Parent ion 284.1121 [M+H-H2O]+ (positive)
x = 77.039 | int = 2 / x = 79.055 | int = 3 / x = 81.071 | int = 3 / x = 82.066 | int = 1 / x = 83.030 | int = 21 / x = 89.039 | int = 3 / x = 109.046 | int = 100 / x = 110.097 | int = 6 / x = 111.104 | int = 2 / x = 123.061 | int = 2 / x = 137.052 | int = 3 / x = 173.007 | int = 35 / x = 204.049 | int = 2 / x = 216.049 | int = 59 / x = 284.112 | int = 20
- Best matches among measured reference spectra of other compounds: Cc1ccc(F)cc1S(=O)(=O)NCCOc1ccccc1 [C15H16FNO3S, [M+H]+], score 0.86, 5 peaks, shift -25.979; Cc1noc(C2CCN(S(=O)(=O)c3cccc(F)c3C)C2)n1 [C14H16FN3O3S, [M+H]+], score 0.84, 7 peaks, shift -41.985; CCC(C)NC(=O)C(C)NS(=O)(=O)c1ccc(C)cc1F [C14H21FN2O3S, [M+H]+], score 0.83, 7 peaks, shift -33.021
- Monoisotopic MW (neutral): 301.1148
- Formula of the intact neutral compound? C14H20FNO3S
- Fingerprint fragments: 109.046 = fluorobenzyl
- SMILES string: Cc1c(F)cccc1S(=O)(=O)N(C)CC1(O)CCCC1
- MS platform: Bruker timsTOF Pro 2
- Collision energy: stepped 20/40/60 eV
- CCS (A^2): 157.0
